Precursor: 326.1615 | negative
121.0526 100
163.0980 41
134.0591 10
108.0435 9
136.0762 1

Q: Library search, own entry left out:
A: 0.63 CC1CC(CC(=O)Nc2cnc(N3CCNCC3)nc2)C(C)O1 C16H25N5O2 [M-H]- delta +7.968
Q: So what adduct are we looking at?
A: [M-H]-
Q: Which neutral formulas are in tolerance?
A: C9H25N7O4S (-0.3 ppm), C12H22ClN9 (+0.3 ppm), C17H29NOS2 (-0.9 ppm), C17H21N5O2 (-2.3 ppm), C14H30FNO2S2 (-4.3 ppm); 14 CHNOPSFCl formulas within 5 ppm
Q: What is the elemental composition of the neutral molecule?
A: C17H21N5O2
Q: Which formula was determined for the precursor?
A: C17H20N5O2-
Q: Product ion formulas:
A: 163.0980 C8H11N4-; 134.0591 C6H6N4-; 108.0435 C4H4N4-
Q: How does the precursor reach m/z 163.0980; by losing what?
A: C9H9NO2
Q: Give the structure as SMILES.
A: COc1ccc(C)cc1NC(=O)Nc1cnc(N2CCCC2)nc1
Q: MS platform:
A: Orbitrap ID-X
Q: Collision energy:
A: NCE 60%
